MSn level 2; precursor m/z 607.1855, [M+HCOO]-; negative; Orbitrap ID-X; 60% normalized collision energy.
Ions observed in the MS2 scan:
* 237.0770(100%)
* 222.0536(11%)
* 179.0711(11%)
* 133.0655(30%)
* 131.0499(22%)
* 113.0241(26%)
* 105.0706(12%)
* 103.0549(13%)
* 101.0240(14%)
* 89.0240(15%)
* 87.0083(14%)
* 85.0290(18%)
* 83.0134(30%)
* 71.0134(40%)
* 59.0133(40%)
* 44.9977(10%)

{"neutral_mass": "562.1898", "precursor_ion": "C25H35O17-", "fragments": "237.0770 C12H13O5-, 133.0655 C9H9O-, 131.0499 C9H7O-, 113.0241 C5H5O3-, 85.0290 C4H5O2-, 83.0134 C4H3O2-, 71.0134 C3H3O2-, 59.0133 C2H3O2-", "diagnostic_ions": "113.0241 = hexuronic-acid or hexose ring fragment, 59.0133 = acetate or sugar cross-ring ion", "formula": "C24H34O15", "rdbe": "8", "class": "Cinnamic acids and derivatives", "groups": "ester; alcohol; methoxy; glycoside; benzene ring", "smiles": "COc1cc(C=CC(=O)OC2C(O)C(CO)OC2(CO)OC2OC(CO)C(O)C(O)C2O)cc(OC)c1OC", "name": "Glomeratose A"}
